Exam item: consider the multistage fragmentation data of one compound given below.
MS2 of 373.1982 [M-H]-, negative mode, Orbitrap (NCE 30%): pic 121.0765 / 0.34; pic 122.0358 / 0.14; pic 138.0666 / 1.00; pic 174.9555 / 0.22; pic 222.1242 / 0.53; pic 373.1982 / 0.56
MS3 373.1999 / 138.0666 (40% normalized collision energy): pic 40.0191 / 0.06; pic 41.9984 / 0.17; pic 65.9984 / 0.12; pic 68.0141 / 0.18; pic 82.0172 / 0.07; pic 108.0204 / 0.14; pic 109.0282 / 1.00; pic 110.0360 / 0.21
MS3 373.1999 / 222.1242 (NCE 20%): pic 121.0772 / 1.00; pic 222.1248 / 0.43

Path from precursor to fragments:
C18H25N6O3-, minus C12H17N3O2 gives C6H8N3O-
C18H25N6O3-, minus C7H9N3O gives C11H16N3O2-
Question: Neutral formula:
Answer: C18H26N6O3
Question: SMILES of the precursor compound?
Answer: c1c(NCC2CC(=O)N(CCOC)C2c2cnn(C)c2)ncnc1OCC
